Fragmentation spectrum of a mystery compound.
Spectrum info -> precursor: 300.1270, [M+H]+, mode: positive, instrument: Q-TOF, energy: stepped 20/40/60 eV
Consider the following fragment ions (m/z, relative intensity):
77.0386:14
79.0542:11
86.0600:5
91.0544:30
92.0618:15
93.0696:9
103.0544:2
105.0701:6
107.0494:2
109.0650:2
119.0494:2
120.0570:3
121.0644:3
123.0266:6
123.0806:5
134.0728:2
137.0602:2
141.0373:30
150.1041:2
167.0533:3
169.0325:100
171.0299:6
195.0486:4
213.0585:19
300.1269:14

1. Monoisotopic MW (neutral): 299.1191
2. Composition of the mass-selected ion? C14H22NO4S+
3. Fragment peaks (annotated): 169.0325 C8H9O2S+; 141.0373 C7H9OS+; 91.0544 C7H7+
4. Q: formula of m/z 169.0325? C8H9O2S+
5. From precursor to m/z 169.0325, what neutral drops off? C6H13NO2
6. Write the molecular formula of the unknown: C14H21NO4S
7. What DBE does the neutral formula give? 5
8. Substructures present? sulfonamide; benzene ring; morpholine
9. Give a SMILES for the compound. S(=O)(=O)(c1cc(C)c(C)cc1OCC)N1CCOCC1
